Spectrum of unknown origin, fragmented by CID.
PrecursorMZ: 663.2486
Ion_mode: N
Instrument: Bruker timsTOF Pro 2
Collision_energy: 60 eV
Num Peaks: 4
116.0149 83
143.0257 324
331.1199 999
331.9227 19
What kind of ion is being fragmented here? [2M-H]-. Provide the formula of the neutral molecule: C19H16N4O2. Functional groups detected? amide, nitrile, benzene ring. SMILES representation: CC(C)c1noc(-c2ccccc2C(=O)Nc2ccc(C#N)cc2)n1.
